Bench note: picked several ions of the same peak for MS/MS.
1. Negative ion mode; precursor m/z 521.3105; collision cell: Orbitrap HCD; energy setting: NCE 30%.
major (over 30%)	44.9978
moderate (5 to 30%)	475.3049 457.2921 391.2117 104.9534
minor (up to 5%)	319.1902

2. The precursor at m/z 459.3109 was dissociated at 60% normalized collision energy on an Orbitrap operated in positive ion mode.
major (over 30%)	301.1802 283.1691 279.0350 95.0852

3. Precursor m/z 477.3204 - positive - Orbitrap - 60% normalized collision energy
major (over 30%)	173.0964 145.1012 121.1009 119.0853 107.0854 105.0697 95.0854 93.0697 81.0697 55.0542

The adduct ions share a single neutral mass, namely 476.3123 from 521.3105 as [M+HCOO]-, 476.3142 from 459.3109 as [M+H-H2O]+, 476.3131 from 477.3204 as [M+H]+.
Formula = C28H44O6
Fragments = from the [M+H-H2O]+ precursor, 301.1802 C19H25O3+, 283.1691 C19H23O2+, 95.0852 C7H11+
Class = Lipids and lipid-like molecules > Steroids and steroid derivatives > Bile acids, alcohols and derivatives
Smiles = C=C(CC(O)C(C)(O)C1CCC2(O)C3=CC(=O)C4CC(O)C(O)CC4(C)C3CCC12C)C(C)C
Name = Ergosta-7,24(28)-dien-6-one, 2,3,14,20,22-pentahydroxy-, (2beta,3beta,5beta,22R)-
